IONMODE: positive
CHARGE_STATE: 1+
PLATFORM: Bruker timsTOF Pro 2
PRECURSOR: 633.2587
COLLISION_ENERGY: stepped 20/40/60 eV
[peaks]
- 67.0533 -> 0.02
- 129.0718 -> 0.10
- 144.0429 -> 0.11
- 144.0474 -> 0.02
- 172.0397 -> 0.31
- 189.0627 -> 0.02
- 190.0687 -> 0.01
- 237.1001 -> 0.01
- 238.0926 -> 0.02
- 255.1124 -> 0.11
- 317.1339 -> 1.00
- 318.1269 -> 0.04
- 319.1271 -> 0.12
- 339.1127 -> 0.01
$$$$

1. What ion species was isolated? [2M+H]+
2. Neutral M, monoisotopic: 316.1245
3. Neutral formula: C17H20N2O2S
4. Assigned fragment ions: 172.0397 C10H6NO2+; 129.0718 C7H13S+
5. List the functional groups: amide; thioether; benzene ring; pyridine
6. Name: N-[2-(ethylsulfanyl)cyclopentyl]-1-oxo-1,2-dihydroisoquinoline-3-carboxamide
7. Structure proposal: CCSC1CCCC1NC(=O)c1cc2ccccc2c(=O)[nH]1
